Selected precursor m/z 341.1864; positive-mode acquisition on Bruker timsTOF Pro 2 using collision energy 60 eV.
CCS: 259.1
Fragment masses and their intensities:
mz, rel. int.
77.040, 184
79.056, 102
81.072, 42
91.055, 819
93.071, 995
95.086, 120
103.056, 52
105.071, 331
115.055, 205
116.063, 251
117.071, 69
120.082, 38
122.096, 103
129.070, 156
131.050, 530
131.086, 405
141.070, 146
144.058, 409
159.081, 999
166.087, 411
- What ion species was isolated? [M+H]+
- Chemical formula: C20H24N2O3
- Structure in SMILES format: Cc1c(C(C)NC(=O)N2CC3CC4CC3C2C4O)oc2ccccc12
